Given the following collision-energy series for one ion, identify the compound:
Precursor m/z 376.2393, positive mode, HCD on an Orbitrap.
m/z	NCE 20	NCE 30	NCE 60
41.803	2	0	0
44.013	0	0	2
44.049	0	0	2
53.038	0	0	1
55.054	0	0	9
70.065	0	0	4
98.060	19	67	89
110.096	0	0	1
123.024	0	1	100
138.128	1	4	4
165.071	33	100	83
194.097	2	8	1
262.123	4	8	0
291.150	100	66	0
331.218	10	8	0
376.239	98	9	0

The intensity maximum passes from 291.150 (C16H20FN2O2+) at low energy to 123.024 (C7H4FO+) at high energy.
{"adduct": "[M+H]+", "fragments": "331.218 C20H28FN2O+; 291.150 C16H20FN2O2+; 165.071 C10H10FO+; 123.024 C7H4FO+; 98.060 C5H8NO+", "formula": "C21H30FN3O2", "class": "Carbonyl compounds", "smiles": "C1(C(N)=O)(N2CCCCC2)CCN(CCCC(=O)c2ccc(F)cc2)CC1", "name": "Pipamperone"}
